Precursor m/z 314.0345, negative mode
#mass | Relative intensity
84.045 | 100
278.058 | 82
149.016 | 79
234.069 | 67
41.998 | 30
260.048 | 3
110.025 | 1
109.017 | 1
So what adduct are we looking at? [M+Cl]-. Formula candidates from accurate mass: C15H9N3O3 (+2.5 ppm), C13H11F2N3S (+3.3 ppm), C14H14ClNO3 (-4.0 ppm), C12H13ClF3NO (+4.7 ppm); 16 CHNOPSFCl formulas within 5 ppm. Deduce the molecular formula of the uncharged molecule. C14H14ClNO3. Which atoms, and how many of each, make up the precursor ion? C14H14Cl2NO3-. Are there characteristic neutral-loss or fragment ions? 41.998 = cyanate. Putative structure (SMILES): O=C(O)C1CC1C(=O)NC1CCc2c(Cl)cccc21. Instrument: Orbitrap ID-X, MSn scans merged into one pseudo-MS2. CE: merged NCE 15/20/40/60.
